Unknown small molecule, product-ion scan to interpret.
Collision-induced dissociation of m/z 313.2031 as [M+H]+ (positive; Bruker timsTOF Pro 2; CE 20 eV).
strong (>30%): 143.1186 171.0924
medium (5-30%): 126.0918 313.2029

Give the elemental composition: C18H24N4O
Any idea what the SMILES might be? Cc1cccc(-c2[nH]ncc2CN2CCCC(CC(N)=O)C2)c1
